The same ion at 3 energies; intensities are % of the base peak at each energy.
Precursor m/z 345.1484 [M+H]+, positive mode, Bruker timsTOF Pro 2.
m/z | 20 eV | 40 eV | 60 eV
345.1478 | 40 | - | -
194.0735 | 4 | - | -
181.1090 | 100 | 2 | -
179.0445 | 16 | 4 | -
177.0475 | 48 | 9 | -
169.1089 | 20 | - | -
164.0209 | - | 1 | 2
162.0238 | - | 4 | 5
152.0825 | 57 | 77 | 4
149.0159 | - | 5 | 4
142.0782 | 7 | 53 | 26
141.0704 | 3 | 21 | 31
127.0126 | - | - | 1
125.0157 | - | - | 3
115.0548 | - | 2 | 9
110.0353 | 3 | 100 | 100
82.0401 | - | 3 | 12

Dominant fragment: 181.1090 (C8H13N4O+) at low energy, 110.0353 (C4H4N3O+) at high energy.
{"formula": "C18H21ClN4O", "smiles": "n1(C(C)C)ccc(NC(=O)N2CC=C(c3cccc(Cl)c3)CC2)n1"}
